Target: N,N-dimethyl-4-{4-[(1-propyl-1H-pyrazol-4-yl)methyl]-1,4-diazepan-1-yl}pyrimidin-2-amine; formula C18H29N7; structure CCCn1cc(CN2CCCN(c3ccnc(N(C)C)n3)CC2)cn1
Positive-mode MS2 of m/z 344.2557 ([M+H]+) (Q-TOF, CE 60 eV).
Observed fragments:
mz,intensity,formula
81.0450,100,C4H5N2+
95.0608,4,C5H7N2+
108.0560,4,C5H6N3+
122.0718,12,C6H8N3+
123.0781,7,C6H9N3+
123.0921,26,C7H11N2+
138.1026,2,C7H12N3+
151.0982,15,C7H11N4+
165.1136,7,C8H13N4+
193.1455,2,C10H17N4+
Ion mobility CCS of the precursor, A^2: 178.4
